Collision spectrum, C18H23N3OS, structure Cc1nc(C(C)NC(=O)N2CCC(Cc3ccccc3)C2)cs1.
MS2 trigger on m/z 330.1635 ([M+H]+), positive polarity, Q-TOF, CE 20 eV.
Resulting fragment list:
126.0380 100
128.0341 4
145.1021 3
162.1287 79
169.0438 72
188.1074 3
205.1342 51
330.1636 34
Ion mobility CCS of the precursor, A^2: 182.0
